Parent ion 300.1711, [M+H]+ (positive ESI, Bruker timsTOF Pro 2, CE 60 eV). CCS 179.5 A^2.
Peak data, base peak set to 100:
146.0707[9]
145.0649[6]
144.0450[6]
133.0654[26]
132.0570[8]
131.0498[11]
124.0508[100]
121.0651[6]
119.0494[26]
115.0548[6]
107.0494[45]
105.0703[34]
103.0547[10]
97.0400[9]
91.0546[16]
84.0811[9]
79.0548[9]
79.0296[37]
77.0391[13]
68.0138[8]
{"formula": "C17H21N3O2", "groups": "phenol, aniline nitrogen, benzene ring, piperidine, pyrimidine", "smiles": "CCOc1cc(N2CCC(c3ccc(O)cc3)CC2)ncn1"}
